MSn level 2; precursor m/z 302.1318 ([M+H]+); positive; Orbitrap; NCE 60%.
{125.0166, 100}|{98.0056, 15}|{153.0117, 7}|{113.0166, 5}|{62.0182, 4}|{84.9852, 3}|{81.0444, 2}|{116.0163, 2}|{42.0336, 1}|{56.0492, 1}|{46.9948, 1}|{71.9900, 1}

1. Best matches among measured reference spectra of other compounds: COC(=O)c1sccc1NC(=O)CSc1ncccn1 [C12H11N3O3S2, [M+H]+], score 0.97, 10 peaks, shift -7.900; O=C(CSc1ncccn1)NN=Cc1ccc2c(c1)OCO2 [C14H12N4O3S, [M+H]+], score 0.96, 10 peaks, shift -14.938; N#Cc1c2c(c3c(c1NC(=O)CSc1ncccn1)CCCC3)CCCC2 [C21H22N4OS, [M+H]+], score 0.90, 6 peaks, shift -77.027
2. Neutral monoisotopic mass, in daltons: 301.1249
3. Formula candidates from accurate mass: C16H19N3OS (-1.2 ppm), C10H22Cl2FN5 (+3.0 ppm), C12H22ClF2NO3 (-3.7 ppm); 15 CHNOPSFCl formulas within 5 ppm
4. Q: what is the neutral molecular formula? C16H19N3OS
5. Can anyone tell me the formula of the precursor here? C16H20N3OS+
6. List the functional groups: amide; thioether; benzene ring; pyrimidine
7. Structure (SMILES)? c1cnc(SCC(=O)Nc2ccc(C(C)CC)cc2)nc1
